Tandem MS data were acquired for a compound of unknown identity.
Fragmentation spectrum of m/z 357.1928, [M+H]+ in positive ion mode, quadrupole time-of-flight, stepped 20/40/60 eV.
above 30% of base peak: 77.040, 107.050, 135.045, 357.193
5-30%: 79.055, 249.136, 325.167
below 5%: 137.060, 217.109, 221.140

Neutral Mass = 356.1848
Precursor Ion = C19H25N4O3+
Formula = C19H24N4O3
Smiles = C1C(c2nc(COC)n[nH]2)C(C2CC2)CN1C(=O)c1ccoc1C1CC1
